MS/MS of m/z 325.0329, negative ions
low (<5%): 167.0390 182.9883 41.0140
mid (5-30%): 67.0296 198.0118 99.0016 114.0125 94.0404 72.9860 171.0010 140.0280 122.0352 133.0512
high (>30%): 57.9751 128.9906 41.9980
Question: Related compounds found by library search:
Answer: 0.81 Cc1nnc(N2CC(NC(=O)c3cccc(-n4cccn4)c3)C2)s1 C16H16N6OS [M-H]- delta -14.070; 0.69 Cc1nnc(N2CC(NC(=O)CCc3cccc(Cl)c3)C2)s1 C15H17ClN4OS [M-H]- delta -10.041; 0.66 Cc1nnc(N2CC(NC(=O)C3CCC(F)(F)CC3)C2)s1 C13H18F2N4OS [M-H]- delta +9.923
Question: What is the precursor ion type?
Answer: [M-H]-
Question: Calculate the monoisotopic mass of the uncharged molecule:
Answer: 326.0404
Question: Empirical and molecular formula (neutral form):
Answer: C13H12ClFN4OS
Question: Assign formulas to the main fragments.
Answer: 128.9906 C6H3ClF-; 67.0296 C3H3N2-; 41.9980 CNO-
Question: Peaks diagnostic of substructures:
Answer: 41.9980 = cyanate
Question: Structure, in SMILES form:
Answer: c1(F)cc(Cl)cc(C(=O)NC2CN(c3nnc(C)s3)C2)c1
Question: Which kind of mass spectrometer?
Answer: Orbitrap ID-X
Question: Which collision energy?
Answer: 60% (normalized)
